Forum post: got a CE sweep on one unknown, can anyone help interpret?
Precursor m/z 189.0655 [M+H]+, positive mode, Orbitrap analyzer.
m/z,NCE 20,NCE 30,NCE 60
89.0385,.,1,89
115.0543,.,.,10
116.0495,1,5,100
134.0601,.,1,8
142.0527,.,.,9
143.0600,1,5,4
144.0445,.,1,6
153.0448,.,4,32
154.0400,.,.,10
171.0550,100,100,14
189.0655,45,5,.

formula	C10H8N2O2
name	2-(1H-pyrazol-4-yl)benzoic acid
smiles	O=C(O)c1ccccc1-c1cn[nH]c1
